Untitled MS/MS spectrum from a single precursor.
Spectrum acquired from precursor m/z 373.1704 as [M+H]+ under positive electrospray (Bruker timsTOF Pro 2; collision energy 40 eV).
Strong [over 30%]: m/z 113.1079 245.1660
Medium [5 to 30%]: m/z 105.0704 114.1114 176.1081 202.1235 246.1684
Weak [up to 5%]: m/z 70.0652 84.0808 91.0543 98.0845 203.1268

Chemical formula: C19H24N4O2S. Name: 2-[4-(3-phenylpropanoyl)piperazin-1-yl]-N-(1,3-thiazol-2-yl)propanamide. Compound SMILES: CC(C(=O)Nc1nccs1)N1CCN(C(=O)CCc2ccccc2)CC1.
